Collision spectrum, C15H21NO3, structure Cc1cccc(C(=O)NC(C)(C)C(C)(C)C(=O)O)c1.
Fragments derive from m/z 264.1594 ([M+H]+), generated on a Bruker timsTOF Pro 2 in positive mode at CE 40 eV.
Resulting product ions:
#M/Z|Relative intensity|annotation
136.076|262|C8H10NO+
119.050|999|C8H7O+
101.097|42|C6H13O+
93.071|458|C7H9+
91.055|654|C7H7+
83.086|49|C6H11+
77.039|72|C6H5+
CCS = 161.1
